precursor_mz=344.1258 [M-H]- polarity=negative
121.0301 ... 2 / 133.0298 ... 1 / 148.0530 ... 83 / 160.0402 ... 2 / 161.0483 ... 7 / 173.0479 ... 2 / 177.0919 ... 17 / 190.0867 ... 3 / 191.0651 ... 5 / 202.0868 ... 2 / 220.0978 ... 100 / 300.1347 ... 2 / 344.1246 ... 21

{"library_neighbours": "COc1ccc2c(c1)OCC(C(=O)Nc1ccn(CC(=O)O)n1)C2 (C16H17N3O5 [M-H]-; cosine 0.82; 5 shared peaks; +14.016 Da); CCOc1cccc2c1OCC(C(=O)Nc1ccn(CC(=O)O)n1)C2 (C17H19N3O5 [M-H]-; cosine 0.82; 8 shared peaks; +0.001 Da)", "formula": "C17H19N3O5", "fragments": "220.0978 C12H14NO3-, 190.0867 C11H12NO2-, 177.0919 C11H13O2-, 161.0483 C9H7NO2-, 148.0530 C7H6N3O-", "groups": "carboxylic acid; amide; benzene ring; pyrazole", "smiles": "CCOc1ccc2c(c1)CC(C(=O)Nc1ccn(CC(=O)O)n1)CO2", "instrument": "Bruker timsTOF Pro 2", "collision_energy": "stepped 20/40/60 eV", "ccs": "178.3"}
